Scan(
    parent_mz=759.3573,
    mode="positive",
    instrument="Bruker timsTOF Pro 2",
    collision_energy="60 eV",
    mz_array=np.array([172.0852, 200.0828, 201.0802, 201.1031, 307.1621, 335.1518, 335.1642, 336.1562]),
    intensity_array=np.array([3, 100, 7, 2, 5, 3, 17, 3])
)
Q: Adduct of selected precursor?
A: [2M+H]+
Q: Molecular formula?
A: C19H21N7O2
Q: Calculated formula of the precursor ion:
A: C38H43N14O4+
Q: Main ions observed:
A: 336.1562 C17H18N7O+, 200.0828 C11H10N3O+
Q: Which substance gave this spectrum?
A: 5-[4-(5-ethyl-1H-1,2,4-triazol-3-yl)benzoyl]-1-methyl-1H,4H,5H,6H,7H-pyrazolo[4,3-c]pyridine-4-carboxamide
Q: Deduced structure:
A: CCc1nc(-c2ccc(C(=O)N3CCc4c(cnn4C)C3C(N)=O)cc2)n[nH]1
